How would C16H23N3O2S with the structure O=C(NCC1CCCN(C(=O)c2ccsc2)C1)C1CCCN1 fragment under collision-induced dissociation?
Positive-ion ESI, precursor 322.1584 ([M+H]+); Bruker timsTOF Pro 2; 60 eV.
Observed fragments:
70.0656 32
82.9954 8
110.9903 100
Ion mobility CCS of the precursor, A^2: 171.5
